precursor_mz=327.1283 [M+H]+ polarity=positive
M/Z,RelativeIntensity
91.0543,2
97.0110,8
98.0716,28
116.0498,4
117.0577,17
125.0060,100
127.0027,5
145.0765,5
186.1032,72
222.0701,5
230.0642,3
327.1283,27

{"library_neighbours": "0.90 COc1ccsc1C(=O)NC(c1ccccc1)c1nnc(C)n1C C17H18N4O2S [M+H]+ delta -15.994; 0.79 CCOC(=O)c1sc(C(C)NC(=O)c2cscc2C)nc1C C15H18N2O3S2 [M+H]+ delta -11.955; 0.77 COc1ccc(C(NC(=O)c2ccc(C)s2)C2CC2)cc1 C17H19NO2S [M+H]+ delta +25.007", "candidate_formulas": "C17H18N4OS (+2.7 ppm), C11H20F2N4O3S (-4.3 ppm), C11H20ClF5N2O (+7.9 ppm); 53 CHNOPSFCl formulas within 10 ppm", "formula": "C17H18N4OS", "smiles": "Cc1ccsc1C(=O)NC(c1ccccc1)c1nnc(C)n1C", "instrument": "Bruker timsTOF Pro 2", "collision_energy": "20/40/60 eV combined", "ccs": "178.7"}
